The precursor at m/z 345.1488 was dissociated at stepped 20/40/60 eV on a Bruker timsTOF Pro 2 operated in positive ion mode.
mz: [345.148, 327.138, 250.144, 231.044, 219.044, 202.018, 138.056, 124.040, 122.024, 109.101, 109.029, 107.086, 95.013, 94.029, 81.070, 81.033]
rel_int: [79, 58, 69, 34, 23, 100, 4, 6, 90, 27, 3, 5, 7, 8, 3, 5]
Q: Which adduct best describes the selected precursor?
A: [M+H]+
Q: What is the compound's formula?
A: C15H24N2O5S
Q: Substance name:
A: N-{[(1S,3R)-3-(hydroxymethyl)cyclohexyl]methyl}-5-(methanesulfonamidomethyl)furan-2-carboxamide
Q: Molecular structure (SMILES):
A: CS(=O)(=O)NCc1ccc(C(=O)NCC2CCCC(CO)C2)o1
